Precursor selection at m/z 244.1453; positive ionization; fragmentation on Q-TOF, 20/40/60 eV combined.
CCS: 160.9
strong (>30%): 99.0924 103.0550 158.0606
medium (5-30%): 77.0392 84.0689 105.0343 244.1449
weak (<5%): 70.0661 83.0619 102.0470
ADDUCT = [M+H]+
FORMULA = C14H17N3O
SMILES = c1ccc(-c2cnc(CN3CCNCC3)o2)cc1
